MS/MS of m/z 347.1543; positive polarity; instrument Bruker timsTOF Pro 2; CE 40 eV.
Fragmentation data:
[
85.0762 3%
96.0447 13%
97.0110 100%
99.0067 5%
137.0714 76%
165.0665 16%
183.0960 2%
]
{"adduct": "[M+H]+", "neutral_mass": "346.1463", "precursor_ion": "C17H23N4O2S+", "formula": "C17H22N4O2S", "smiles": "Cc1nc(C)c(CC(=O)N2CCN(Cc3cccs3)CC2)c(=O)[nH]1"}
